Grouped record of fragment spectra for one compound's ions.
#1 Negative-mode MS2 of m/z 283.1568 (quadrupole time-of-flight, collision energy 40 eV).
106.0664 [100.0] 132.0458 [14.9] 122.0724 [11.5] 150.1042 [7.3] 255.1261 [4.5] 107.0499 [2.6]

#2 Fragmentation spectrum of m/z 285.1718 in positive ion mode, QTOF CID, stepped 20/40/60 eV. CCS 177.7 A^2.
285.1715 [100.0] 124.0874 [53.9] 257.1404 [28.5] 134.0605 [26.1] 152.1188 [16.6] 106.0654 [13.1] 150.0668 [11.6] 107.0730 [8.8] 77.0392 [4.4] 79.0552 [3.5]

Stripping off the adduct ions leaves 284.1641 from 283.1568 as [M-H]-, 284.1645 from 285.1718 as [M+H]+.
Suggest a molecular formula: C16H20N4O. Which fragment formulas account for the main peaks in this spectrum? from the [M-H]- precursor, 255.1261 C14H15N4O-; 150.1042 C8H12N3-; 132.0458 C8H6NO-; 122.0724 C6H8N3-; 106.0664 C7H8N-. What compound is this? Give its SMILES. C(=O)(Cc1ccc(C)nc1)Nc1cc(C2CCC2)nn1C.
